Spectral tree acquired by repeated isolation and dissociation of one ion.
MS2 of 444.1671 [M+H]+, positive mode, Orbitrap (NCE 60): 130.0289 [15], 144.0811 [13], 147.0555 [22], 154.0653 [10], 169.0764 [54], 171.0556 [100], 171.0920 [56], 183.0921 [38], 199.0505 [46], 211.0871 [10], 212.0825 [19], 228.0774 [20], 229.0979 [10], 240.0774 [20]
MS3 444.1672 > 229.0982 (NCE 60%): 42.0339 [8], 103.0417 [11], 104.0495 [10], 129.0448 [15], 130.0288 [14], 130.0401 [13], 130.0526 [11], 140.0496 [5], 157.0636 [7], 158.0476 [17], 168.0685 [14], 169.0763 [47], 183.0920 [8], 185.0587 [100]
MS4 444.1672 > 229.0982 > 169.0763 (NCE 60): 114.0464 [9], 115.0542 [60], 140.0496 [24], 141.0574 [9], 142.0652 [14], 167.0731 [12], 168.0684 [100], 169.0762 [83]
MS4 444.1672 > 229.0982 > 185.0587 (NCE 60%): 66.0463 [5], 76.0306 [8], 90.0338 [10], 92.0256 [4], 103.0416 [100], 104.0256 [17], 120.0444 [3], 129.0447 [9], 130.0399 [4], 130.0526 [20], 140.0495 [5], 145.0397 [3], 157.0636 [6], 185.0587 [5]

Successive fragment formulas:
C24H22N5O4+ -(C11H9N3O2)-> C13H13N2O2+ -(C2H4O2)-> C11H9N2+
C24H22N5O4+ -(C11H9N3O2)-> C13H13N2O2+ -(CH4N2)-> C12H9O2+
1. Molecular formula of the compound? C24H21N5O4
2. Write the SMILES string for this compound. C1(=O)C(C)NC2N1c1ccccc1C21CC2C(=O)N(C)C(O1)c1nc3ccccc3c(=O)n12
3. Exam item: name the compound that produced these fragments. Cottoquinazoline F
4. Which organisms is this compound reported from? Aspergillus fischeri
